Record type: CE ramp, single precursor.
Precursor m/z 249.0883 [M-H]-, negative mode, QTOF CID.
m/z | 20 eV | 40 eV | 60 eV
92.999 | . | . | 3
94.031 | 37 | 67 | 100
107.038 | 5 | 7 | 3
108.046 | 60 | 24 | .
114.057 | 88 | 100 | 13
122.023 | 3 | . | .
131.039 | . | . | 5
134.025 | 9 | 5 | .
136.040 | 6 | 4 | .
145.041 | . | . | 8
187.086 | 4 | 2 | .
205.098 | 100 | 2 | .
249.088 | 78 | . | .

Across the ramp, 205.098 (C11H13N2O2-) is the base peak at the low end and 94.031 (C5H4NO-) at the high end.
1. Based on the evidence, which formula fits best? C12H14N2O4
2. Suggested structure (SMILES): O=C(O)C1CCCN1C(=O)Cn1ccccc1=O
